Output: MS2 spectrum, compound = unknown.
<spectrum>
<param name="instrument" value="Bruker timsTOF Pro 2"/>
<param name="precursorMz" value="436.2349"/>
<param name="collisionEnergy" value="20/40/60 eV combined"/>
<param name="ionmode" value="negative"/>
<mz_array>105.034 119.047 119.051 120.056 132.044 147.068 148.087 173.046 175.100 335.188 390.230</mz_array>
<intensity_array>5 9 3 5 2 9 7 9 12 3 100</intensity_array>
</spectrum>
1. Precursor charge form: [M+HCOO]-
2. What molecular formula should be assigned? C23H29N5O
3. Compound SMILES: CCn1cc(-c2nn(C)cc2C(=O)NCC2(Cc3ccccc3)CCCC2)cn1
